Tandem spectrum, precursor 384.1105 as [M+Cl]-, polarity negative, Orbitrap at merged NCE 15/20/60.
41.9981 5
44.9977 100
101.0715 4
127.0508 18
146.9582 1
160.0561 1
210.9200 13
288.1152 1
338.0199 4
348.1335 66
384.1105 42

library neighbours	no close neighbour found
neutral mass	349.1413
formula	C15H19F4N3O2
smiles	c1(C(NCC(F)(F)F)C(=O)NCC(=O)NCC)ccc(F)cc1C
